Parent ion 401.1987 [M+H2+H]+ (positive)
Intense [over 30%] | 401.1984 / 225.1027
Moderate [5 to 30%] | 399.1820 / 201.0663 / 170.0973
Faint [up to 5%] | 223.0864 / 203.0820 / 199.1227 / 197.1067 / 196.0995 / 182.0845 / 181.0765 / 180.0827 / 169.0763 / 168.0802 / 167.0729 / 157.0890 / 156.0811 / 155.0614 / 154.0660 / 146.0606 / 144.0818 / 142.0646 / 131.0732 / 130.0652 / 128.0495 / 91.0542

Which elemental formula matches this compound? C24H22N4O2. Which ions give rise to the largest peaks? 225.1027 C14H13N2O+, 203.0820 C11H11N2O2+, 201.0663 C11H9N2O2+, 169.0763 C11H9N2+, 128.0495 C9H6N+. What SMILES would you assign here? Cc1ccccc1-n1nc(C(=O)Nc2cccc3c(=O)n(C)ccc23)c2c1CCC2. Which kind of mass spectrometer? Bruker timsTOF Pro 2. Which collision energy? 20/40/60 eV combined. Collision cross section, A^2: 209.4.
